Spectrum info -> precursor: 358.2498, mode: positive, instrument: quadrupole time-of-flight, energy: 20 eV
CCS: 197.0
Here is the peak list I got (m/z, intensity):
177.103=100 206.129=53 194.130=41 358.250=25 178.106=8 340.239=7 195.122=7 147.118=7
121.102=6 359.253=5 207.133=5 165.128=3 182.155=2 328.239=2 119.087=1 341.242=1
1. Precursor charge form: [M+H]+
2. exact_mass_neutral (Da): 357.2416
3. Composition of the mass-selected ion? C21H32N3O2+
4. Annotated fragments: 340.239 C21H30N3O+; 206.129 C11H16N3O+; 194.130 C10H16N3O+; 177.103 C10H13N2O+; 147.118 C11H15+
5. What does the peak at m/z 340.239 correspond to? C21H30N3O+
6. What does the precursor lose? H2O (water) to 340.239
7. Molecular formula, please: C21H31N3O2
8. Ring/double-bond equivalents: 8
9. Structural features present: amide, pyrazole
10. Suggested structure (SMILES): n1[nH]c(C(=O)N2CC3(CCC3)C2C2CCOCC2)cc1C1CCCCC1
